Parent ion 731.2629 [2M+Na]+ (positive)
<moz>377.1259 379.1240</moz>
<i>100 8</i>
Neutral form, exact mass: 354.1362
What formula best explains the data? C15H22N4O4S
Instrument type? Bruker timsTOF Pro 2
CE: 20 eV
Collision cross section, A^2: 258.3
